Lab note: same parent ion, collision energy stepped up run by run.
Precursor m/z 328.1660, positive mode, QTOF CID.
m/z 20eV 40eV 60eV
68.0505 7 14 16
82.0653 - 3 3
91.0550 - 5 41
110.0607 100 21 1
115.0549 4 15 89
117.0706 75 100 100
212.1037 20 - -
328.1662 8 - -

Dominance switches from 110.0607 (C6H8NO+) to 117.0706 (C9H9+) across the collision energy range.
{"adduct": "[M+H]+", "fragments": "212.1037 C9H14N3O3+, 117.0706 C9H9+, 115.0549 C9H7+, 110.0607 C6H8NO+, 91.0550 C7H7+, 68.0505 C4H6N+", "formula": "C18H21N3O3", "smiles": "Cc1noc(C)c1CN(C)C(=O)C(=O)NC1CCc2ccccc21", "name": "N'-(2,3-dihydro-1H-inden-1-yl)-N-[(3,5-dimethyl-1,2-oxazol-4-yl)methyl]-N-methylethanediamide"}
